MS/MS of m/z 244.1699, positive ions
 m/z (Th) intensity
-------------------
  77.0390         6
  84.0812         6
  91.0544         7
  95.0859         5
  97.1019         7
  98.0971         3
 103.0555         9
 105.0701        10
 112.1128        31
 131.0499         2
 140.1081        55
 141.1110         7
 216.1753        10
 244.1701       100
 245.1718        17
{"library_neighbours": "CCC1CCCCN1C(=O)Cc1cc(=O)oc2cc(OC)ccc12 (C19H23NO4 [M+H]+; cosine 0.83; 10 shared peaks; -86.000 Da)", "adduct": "[M+H-NH3]+", "formula": "C16H24N2O", "neutral_losses": "CO (carbon monoxide) to 216.1753", "diagnostic_ions": "91.0544 = benzyl/tropylium; 77.0390 = phenyl", "smiles": "NCC(C(=O)N1CCCCCCC1)c1ccccc1", "instrument": "Bruker timsTOF Pro 2", "collision_energy": "stepped 20/40/60 eV", "ccs": "154.0"}
